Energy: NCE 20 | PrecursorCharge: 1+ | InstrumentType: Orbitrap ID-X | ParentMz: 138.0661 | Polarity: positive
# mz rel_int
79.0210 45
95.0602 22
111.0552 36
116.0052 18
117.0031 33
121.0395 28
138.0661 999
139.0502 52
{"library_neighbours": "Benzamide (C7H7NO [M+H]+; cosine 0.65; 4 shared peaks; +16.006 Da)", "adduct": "[M+H]+", "formula": "C6H7N3O", "rdbe": "5"}
